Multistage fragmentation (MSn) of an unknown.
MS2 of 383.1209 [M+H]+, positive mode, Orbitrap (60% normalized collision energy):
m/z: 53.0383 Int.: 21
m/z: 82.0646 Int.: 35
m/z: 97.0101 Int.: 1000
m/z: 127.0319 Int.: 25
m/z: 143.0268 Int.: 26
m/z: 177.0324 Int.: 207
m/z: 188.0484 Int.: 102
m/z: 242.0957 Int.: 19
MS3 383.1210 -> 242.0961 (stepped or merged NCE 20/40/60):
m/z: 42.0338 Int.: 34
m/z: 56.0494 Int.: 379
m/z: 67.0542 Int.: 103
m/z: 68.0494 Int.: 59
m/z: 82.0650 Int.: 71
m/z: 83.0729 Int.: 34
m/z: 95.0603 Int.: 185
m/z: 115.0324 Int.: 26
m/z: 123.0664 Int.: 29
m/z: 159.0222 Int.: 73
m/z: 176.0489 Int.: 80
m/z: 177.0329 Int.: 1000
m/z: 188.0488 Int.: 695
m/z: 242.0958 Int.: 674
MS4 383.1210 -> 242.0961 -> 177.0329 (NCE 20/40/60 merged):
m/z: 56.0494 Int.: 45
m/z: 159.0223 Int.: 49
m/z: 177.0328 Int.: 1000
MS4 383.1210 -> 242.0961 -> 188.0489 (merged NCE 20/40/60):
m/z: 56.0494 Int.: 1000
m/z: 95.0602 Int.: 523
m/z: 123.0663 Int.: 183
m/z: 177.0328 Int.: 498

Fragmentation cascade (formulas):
C16H23N4O3S2+ -(C6H7NOS)-> C10H16N3O2S+ -(C4H6)-> C6H10N3O2S+
Which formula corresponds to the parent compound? C16H22N4O3S2
Top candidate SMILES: CCn1cnc(S(=O)(=O)N2CCC(C(=O)NCc3cccs3)CC2)c1
Proper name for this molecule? 1-[(1-ETHYL-1H-IMIDAZOL-4-YL)SULFONYL]-N-[(THIOPHEN-2-YL)METHYL]PIPERIDINE-4-CARBOXAMIDE
